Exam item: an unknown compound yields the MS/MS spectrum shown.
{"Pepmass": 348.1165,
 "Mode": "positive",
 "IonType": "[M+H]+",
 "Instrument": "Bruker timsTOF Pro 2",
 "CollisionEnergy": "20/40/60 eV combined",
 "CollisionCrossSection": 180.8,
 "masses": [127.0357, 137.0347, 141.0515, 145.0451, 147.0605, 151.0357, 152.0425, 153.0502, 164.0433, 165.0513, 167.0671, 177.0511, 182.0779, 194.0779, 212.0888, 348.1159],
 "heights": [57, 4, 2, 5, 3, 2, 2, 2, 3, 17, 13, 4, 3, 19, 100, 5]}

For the [M+H]+ case the neutral comes to 348.1165 - 1.0073 = 347.1092 Da.
Only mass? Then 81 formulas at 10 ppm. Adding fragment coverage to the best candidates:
C14H16F3N3O4 -0.2 ppm, 100%
C12H13N9O4 +0.5 ppm, 100%
C17H15F2N3O3 +3.1 ppm, 100%
C10H18N7O5P -4.3 ppm, 100%
Tied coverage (C17H15F2N3O3 / C12H13N9O4). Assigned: C17H15F2N3O3 | +3.1 ppm | RDBE 11
Consistent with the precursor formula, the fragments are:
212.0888 C11H12F2NO+, loss of C6H4N2O2
194.0779 C11H10F2N+, loss of C6H6N2O3
167.0671 C10H9F2+, loss of C7H7N3O3
165.0513 C10H7F2+, loss of C7H9N3O3
127.0357 C7H5F2+, loss of C10H11N3O3
Fragment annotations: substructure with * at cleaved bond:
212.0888 *CN1CC(O)CC1c1ccc(F)c(F)c1
194.0779 *CN1CC(*)CC1c1ccc(F)c(F)c1
127.0357 *C(*)c1ccc(F)c(F)c1
So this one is 5-(3,4-difluorophenyl)-1-{[5-(furan-2-yl)-1,3,4-oxadiazol-2-yl]methyl}pyrrolidin-3-ol, C17H15F2N3O3, with SMILES OC1CC(c2ccc(F)c(F)c2)N(Cc2nnc(-c3ccco3)o2)C1.
